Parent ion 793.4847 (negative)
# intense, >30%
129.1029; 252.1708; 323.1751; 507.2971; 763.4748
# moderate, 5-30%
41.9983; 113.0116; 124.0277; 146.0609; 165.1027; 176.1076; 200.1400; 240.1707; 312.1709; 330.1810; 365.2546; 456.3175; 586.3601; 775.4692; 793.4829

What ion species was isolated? [M-H]-. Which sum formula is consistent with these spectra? C43H66N6O8. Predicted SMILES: CCN(CC)CCCCC(NC(=O)C(CC(C)C)NC(=O)C(C)NC(=O)C(Cc1ccccc1)NC(=O)c1ccc(C(C)(C)C)cc1)C(=O)NC(CO)C(=O)OC. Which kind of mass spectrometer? Orbitrap ID-X, MSn scans merged into one pseudo-MS2. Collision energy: stepped or merged NCE 20/30/40/60.
